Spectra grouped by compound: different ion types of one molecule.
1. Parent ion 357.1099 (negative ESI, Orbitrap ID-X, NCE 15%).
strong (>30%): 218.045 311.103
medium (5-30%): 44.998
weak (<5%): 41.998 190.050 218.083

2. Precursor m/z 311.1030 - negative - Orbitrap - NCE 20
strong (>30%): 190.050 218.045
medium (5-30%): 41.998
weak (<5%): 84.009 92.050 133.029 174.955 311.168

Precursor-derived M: 312.1117 from 357.1099 as [M+HCOO]-; 312.1103 from 311.1030 as [M-H]-.
Formula: C17H16N2O4
Fragments: from the [M-H]- precursor, 218.045 C11H8NO4-, 190.050 C10H8NO3-, 133.029 C8H5O2-, 84.009 C3H2NO2-, 41.998 CNO-
Smiles: O=C(NCC(O)c1ccc(-c2ccco2)o1)Nc1ccccc1
